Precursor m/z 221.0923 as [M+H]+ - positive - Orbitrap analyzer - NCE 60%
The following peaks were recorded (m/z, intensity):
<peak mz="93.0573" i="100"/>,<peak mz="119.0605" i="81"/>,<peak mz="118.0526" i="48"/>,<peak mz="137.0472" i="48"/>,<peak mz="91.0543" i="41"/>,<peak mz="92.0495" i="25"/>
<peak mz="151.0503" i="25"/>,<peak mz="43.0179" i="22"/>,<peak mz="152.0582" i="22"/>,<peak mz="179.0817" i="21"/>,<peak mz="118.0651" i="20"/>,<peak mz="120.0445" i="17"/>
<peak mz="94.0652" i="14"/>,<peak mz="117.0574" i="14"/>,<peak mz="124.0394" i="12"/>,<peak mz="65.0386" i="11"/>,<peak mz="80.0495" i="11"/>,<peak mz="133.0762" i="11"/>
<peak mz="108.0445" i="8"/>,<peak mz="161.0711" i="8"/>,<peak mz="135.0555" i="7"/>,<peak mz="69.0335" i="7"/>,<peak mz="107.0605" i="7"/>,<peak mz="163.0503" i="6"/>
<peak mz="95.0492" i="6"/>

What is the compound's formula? C11H12N2O3. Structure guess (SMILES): CC1CC(=O)Nc2cc(C(=O)O)ccc2N1.
